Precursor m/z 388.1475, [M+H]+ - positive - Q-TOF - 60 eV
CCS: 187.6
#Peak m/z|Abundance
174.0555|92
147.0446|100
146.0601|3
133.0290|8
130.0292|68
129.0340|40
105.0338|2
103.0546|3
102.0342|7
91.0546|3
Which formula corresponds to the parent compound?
C20H19F2N3O3
Tentative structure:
CCN(CCN1C(=O)c2ccccc2C1=O)CC(=O)Nc1c(F)cccc1F
